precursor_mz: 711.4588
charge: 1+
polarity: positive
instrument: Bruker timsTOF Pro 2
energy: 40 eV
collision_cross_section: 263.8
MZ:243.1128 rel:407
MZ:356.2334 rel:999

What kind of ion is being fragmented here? [2M+H]+. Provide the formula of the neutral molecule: C21H29N3O2. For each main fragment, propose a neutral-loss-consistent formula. 356.2334 C21H30N3O2+; 243.1128 C14H15N2O2+. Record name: N-[(3,5-dimethyl-1,2-oxazol-4-yl)methyl]-5-(3,5-dimethylpiperidine-1-carbonyl)-2-methylaniline. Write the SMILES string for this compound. Cc1ccc(C(=O)N2CC(C)CC(C)C2)cc1NCc1c(C)noc1C.
